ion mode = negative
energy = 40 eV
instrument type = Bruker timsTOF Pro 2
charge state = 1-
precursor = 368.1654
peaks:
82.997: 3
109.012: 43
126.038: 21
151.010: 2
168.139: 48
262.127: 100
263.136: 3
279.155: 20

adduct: [M+HCOO]-
formula: C16H25N3O2S
fragments: 262.127 C15H20NOS-, 168.139 C10H18NO-, 109.012 C6H5S-
rdbe: 6
groups: amide, urea, thiophene
smiles: CC1CCC(C)(NC(=O)CC(NC(N)=O)c2cccs2)CC1
